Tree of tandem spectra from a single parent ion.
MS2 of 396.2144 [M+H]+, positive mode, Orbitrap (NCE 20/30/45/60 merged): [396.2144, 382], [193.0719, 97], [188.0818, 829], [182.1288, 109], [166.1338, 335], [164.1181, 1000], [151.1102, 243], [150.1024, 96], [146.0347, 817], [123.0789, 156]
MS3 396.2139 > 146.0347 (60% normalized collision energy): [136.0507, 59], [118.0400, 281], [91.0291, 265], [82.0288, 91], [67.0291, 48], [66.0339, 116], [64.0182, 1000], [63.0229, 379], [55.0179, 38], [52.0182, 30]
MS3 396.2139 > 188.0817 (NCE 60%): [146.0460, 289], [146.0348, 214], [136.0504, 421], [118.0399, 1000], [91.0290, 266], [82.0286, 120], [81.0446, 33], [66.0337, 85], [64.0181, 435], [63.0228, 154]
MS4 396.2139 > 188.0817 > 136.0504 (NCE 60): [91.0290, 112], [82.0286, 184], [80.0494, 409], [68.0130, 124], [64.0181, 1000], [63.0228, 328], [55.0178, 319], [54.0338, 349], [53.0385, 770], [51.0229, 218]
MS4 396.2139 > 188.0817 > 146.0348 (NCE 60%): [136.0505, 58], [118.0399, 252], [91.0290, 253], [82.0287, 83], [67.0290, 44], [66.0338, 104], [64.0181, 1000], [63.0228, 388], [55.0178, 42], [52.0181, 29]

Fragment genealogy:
C20H26N7O2+ -(C13H22N4O)-> C7H4N3O+
C20H26N7O2+ -(C10H16N4O)-> C10H10N3O+ -(C4H4)-> C6H6N3O+
C20H26N7O2+ -(C10H16N4O)-> C10H10N3O+ -(C3H6)-> C7H4N3O+
{"formula": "C20H25N7O2", "smiles": "Cc1cc(N2CCCC(NC(=O)c3cnc4c(cnn4C(C)C)c3)C2=O)n(C)n1"}
